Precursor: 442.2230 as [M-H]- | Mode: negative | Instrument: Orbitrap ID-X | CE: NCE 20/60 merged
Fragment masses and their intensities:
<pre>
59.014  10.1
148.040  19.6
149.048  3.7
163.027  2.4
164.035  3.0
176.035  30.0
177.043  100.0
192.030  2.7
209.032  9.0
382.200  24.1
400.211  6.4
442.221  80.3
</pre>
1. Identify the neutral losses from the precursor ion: C2H4O2 (acetic acid) to 382.200
2. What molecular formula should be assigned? C25H33NO6
3. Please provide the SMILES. CC12CC(OC(C)=O)C(O)C(C)(C)C1CCC(C)C21Cc2c(O)cc3c(c2O1)CNC3=O
4. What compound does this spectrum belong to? Stachyin A
